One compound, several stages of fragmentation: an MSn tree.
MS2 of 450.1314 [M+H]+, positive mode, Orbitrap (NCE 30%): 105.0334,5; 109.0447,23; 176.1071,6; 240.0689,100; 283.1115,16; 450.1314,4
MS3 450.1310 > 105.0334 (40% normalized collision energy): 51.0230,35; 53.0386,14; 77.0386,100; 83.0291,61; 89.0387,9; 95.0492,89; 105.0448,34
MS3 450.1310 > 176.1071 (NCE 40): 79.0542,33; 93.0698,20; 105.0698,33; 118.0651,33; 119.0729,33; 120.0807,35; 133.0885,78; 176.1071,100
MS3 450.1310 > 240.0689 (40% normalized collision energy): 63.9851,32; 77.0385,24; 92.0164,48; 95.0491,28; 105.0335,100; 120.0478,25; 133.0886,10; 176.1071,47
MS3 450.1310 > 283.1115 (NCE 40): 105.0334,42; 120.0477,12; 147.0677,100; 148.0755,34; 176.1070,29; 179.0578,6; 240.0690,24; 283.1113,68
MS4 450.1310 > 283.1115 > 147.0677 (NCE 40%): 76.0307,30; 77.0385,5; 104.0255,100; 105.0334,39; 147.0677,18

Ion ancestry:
C21H25FN3O3S2+ -(C14H20FN3O2S2)-> C7H5O+
C21H25FN3O3S2+ -(C10H11FN2S)-> C11H14NO3S+
formula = C21H24FN3O3S2
smiles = N1=C(SCc2cccc(F)c2)N(C(=O)c2ccc(S(=O)(=O)N(CC)CC)cc2)CC1
